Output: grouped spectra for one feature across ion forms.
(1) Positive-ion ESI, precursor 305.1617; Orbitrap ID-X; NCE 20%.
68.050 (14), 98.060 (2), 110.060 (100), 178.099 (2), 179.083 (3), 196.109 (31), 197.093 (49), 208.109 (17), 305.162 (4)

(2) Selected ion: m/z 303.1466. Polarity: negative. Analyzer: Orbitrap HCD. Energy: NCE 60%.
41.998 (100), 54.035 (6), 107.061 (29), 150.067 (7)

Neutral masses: 304.1544 from 305.1617 as [M+H]+; 304.1539 from 303.1466 as [M-H]-.
formula: C15H20N4O3
fragments: from the [M-H]- precursor, 150.067 C7H8N3O-, 107.061 C6H7N2-, 54.035 C3H4N-, 41.998 CNO-
smiles: c1(C(=O)NCc2c(C)noc2C)n[nH]c2c1CC(C)OC2C
